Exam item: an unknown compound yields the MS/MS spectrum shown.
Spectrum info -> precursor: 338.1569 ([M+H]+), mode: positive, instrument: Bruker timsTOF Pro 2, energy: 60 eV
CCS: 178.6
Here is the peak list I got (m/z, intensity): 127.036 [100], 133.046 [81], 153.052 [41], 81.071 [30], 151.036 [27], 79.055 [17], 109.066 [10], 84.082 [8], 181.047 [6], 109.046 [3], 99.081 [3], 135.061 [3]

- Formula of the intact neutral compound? C18H21F2NO3
- Write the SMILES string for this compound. COC(=O)CC1(NC(=O)C2CC2c2cc(F)ccc2F)CCCC1
